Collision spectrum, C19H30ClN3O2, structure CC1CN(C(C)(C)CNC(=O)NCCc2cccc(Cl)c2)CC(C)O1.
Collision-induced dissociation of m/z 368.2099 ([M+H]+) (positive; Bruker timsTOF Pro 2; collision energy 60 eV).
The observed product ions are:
strong (>30%): 72.081 [C4H10N+] 103.055 [C8H7+] 98.097 [C6H12N+] 139.031 [C8H8Cl+]
medium (5-30%): 116.108 [C6H14NO+] 77.039 [C6H5+]
weak (<5%): 70.065 [C4H8N+] 170.155 [C10H20NO+] 81.070 [C6H9+]
CCS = 183.6
